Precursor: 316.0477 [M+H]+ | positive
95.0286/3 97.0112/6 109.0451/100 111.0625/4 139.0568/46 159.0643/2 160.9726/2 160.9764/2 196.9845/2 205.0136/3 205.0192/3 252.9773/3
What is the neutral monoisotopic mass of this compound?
315.0399
Formulas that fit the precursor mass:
C13H14FNO3S2 (+1.6 ppm), C14H15Cl2NO3 (-7.9 ppm), C11H5F4N5O2 (+7.9 ppm), C8H12F2N3O6P (-8.7 ppm), C9H16ClFN3O2PS (+9.8 ppm); 69 CHNOPSFCl formulas within 10 ppm
Neutral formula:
C13H14FNO3S2
Which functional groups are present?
methoxy; sulfonamide; benzene ring; thiophene; aryl fluoride
Structure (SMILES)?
COc1ccc(F)cc1CN(C)S(=O)(=O)c1cccs1
Instrument:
Bruker timsTOF Pro 2
Energy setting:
40 eV
CCS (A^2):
159.7
